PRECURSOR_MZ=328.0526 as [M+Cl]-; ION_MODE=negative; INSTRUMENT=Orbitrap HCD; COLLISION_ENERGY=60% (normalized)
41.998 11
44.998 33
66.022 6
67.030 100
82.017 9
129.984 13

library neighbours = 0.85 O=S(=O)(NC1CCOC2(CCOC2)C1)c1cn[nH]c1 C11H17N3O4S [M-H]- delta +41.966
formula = C13H15N3O3S
precursor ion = C13H15ClN3O3S-
fragments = 67.030 C3H3N2-, 66.022 C3H2N2-
rdbe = 8
smiles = COc1cccc2c1CCC2NS(=O)(=O)c1cn[nH]c1
